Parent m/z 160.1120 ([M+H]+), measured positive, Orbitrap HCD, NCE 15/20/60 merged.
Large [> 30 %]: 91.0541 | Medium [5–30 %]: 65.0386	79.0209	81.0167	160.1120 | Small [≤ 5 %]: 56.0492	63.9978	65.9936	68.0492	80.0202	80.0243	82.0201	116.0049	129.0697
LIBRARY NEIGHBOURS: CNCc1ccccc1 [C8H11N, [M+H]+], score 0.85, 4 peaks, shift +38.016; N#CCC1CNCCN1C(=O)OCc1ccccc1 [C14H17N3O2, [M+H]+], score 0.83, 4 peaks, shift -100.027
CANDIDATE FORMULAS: C11H13N (-0.5 ppm)
FORMULA: C11H13N
FRAGMENTS: 129.0697 C10H9+, 91.0541 C7H7+, 65.0386 C5H5+
NEUTRAL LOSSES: CH5N (methylamine) to 129.0697
DIAGNOSTIC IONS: 91.0541 = benzyl/tropylium
CLASS: Benzene and substituted derivatives / Phenylmethylamines
SMILES: C#CCN(C)Cc1ccccc1
NAME: pargyline
